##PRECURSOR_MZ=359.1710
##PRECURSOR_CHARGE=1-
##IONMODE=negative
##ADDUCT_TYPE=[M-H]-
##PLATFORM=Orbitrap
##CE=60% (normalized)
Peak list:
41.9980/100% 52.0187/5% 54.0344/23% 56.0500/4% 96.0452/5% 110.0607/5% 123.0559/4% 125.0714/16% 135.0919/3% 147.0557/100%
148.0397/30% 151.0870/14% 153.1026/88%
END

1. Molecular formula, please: C18H24N4O4
2. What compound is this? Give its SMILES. NC(=O)COc1cccc(CNC(=O)N2CCCC2C(=O)NC2CC2)c1
